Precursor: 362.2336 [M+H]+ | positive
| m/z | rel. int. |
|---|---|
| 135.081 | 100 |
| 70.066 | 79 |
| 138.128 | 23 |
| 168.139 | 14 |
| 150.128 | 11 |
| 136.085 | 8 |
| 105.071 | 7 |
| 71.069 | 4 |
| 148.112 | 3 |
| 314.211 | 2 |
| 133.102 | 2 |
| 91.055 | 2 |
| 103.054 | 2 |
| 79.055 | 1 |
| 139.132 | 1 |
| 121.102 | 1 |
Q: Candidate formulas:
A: C21H31NO4 (+2.8 ppm), C16H31F4NO3 (+6.4 ppm), C18H35NO4S (-6.5 ppm); 22 CHNOPSFCl formulas within 10 ppm
Q: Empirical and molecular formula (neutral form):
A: C21H31NO4
Q: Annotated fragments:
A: 168.139 C10H18NO+; 150.128 C10H16N+; 148.112 C10H14N+; 138.128 C9H16N+; 135.081 C9H11O+; 105.071 C8H9+; 70.066 C4H8N+
Q: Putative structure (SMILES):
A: COc1ccc(C(C)CC(=O)N2CCCC2C2COCCC2(C)O)cc1
Q: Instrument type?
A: Bruker timsTOF Pro 2
Q: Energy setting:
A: 40 eV
Q: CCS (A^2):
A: 181.2
